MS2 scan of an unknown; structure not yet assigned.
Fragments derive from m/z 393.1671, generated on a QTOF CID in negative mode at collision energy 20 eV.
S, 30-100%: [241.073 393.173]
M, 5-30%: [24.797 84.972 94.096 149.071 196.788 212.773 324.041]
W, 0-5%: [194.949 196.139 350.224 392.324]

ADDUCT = [M-H]-
FORMULA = C20H22N6O3
GROUPS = amide; benzene ring; pyrazole; pyrimidine
SMILES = CNC(=O)c1ccc(NC(=O)CCc2c(C)nc3c(C(N)=O)cnn3c2C)cc1
NAME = 5,7-dimethyl-6-(2-{[4-(methylcarbamoyl)phenyl]carbamoyl}ethyl)pyrazolo[1,5-a]pyrimidine-3-carboxamide
